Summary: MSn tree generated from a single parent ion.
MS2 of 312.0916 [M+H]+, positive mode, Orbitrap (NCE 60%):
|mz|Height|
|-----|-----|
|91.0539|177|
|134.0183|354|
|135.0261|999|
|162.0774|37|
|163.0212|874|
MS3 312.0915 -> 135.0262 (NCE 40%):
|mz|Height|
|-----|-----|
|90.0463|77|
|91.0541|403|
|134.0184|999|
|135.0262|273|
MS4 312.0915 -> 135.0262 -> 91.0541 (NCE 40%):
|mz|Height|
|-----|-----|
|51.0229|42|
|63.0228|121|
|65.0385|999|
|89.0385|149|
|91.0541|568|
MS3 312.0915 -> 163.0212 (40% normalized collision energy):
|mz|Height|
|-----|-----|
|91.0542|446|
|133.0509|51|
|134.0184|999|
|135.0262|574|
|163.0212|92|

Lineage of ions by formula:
C15H14N5OS+ -(C7H7N5O)-> C8H7S+ -(CS)-> C7H7+
C15H14N5OS+ -(C6H7N5)-> C9H7OS+
{"formula": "C15H13N5OS", "smiles": "n1(C)ncc2c(NCc3cc(-c4ccoc4)cs3)ncnc21"}
